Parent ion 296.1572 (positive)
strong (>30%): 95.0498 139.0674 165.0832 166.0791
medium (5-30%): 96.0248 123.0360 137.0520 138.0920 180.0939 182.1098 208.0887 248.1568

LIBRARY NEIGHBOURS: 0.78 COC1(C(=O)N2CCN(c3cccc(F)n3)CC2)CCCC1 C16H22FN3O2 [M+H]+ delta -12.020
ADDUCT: [M+H]+
CANDIDATE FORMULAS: C15H19F2N3O (+1.0 ppm), C12H20F3N3O2 (-2.8 ppm), C18H18FN3 (+4.9 ppm), C15H22FN3S (-6.5 ppm); 17 CHNOPSFCl formulas within 10 ppm
FORMULA: C15H19F2N3O
GROUPS: amide, pyridine, piperazine, aryl fluoride
NAME: 1-(1-fluorocyclopentanecarbonyl)-4-(6-fluoropyridin-2-yl)piperazine
SMILES: O=C(N1CCN(c2cccc(F)n2)CC1)C1(F)CCCC1
INSTRUMENT: Bruker timsTOF Pro 2
COLLISION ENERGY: 40 eV
CCS: 166.2
